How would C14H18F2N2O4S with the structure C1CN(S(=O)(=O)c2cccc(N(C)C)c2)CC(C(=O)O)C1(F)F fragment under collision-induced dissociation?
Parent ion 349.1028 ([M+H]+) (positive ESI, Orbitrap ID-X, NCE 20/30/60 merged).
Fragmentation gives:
99.0241  410
120.0809  1000
121.0890  310
128.0507  259
138.0915  466
213.0696  383
311.0865  248
349.1024  320
